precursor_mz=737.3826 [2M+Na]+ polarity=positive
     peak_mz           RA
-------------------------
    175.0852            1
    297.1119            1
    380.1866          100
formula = C19H24FN5O
precursor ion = C38H48F2N10NaO2+
smiles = CC1CCN(C(=O)c2cn(C3CCNCC3)nn2)C1c1cccc(F)c1
instrument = Bruker timsTOF Pro 2
collision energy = 20/40/60 eV combined
ccs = 282.8
